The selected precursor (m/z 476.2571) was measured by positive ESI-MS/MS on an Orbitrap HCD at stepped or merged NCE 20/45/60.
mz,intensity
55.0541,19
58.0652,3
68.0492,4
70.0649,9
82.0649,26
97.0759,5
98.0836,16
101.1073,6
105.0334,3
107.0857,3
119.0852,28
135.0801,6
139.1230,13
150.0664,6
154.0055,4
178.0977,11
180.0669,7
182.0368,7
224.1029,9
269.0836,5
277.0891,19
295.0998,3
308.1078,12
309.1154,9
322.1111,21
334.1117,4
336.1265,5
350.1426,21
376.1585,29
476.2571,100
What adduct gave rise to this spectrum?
[M+H]+
Q: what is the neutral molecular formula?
C26H30FN7O
Please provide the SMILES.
COc1cc2c(-c3cnn4cc(N5CCC(N6CCN(C)CC6)CC5)cnc34)ccnc2cc1F
Library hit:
ALK2-IN-4
